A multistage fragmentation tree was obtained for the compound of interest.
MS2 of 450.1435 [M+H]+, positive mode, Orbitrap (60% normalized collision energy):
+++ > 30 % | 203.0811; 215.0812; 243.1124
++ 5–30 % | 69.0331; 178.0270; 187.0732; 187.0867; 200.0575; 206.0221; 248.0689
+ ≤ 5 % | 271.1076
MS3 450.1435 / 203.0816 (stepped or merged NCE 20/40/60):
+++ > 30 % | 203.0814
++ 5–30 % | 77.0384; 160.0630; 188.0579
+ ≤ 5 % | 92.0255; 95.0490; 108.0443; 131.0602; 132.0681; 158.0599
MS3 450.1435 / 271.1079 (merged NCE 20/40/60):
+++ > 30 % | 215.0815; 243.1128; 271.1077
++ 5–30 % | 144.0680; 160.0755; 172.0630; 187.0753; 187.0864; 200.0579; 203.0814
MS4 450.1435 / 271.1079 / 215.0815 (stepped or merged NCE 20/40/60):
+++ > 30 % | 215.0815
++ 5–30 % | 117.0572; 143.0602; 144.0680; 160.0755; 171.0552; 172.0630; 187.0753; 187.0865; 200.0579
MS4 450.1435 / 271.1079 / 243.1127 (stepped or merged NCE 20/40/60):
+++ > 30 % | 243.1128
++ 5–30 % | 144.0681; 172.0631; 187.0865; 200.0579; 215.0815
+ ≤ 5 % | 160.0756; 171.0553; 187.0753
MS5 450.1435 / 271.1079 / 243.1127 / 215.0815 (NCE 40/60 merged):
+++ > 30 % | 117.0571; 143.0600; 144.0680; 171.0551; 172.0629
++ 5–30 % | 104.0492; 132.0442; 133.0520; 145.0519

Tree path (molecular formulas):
C22H20F4N3O3+, minus C11H9F4NO gives C11H11N2O2+
C22H20F4N3O3+, minus C7H5F4N gives C15H15N2O3+, minus C3H4O gives C12H11N2O2+
C22H20F4N3O3+, minus C7H5F4N gives C15H15N2O3+, minus CO gives C14H15N2O2+, minus C2H4 gives C12H11N2O2+
1. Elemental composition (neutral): C22H19F4N3O3
2. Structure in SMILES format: C(CC(=O)Nc1ccc(F)c(C(F)(F)F)c1)Cn1nc(-c2ccc(OC)cc2)ccc1=O
